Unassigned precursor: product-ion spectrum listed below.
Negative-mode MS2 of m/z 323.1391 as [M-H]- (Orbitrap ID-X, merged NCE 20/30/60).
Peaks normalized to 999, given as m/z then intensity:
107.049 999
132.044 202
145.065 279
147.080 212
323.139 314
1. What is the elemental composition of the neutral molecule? C19H20N2O3
2. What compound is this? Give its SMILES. Cc1ccc(OCC(=O)NN=C2CCOc3c(C)cccc32)cc1
3. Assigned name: N'-(8-methyl-2,3-dihydro-4H-chromen-4-ylidene)-2-(4-methylphenoxy)acetohydrazide
